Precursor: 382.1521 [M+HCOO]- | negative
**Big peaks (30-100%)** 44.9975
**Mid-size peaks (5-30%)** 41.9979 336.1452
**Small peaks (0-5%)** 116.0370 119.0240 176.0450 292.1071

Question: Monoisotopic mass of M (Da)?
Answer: 337.1539
Question: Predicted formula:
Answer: C18H19N5O2
Question: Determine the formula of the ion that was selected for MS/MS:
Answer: C19H20N5O4-
Question: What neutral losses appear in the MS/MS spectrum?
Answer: CH2O2 (formic acid from the adduct) to 336.1452
Question: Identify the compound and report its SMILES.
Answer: CC(C)(C)c1ccc(Oc2nnnn2-c2ccc(C(N)=O)cc2)cc1
Question: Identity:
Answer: 4-[5-(4-tert-butylphenoxy)-1H-tetraazol-1-yl]benzamide
Question: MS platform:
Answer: Orbitrap ID-X
Question: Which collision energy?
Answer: stepped or merged NCE 15/20/60
